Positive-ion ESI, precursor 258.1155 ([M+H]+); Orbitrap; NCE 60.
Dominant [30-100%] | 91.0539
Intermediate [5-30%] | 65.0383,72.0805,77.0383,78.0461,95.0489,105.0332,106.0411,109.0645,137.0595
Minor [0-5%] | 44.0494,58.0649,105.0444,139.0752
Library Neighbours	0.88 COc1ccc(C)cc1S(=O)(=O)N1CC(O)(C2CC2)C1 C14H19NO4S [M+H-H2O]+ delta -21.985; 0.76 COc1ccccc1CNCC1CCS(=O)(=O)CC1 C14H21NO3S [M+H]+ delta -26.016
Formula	C12H19NO3S
Smiles	CCN(CC)S(=O)(=O)c1ccc(OC)c(C)c1
